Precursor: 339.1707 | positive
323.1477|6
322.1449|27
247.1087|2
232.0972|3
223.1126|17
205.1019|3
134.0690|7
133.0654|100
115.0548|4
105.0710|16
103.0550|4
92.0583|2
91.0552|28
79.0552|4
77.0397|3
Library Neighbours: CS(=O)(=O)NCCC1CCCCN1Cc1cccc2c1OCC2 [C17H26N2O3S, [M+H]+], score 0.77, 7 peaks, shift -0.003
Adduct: [M+H]+
Formula: C20H22N2O3
Fragments: 322.1449 C20H20NO3+; 133.0654 C9H9O+; 115.0548 C9H7+; 105.0710 C8H9+; 103.0550 C8H7+; 91.0552 C7H7+; 79.0552 C6H7+
Neutral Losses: H3N (ammonia) to 322.1449
Groups: amide, benzene ring
Smiles: NC(=O)CCN(Cc1ccccc1)C(=O)C1OCCc2ccccc21
Instrument: Bruker timsTOF Pro 2
Collision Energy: 20/40/60 eV combined
Ccs: 259.9
